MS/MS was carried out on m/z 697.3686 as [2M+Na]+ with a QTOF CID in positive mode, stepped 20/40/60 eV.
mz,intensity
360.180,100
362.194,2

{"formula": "C19H23N5O", "fragments": "360.180 C19H23N5NaO+"}
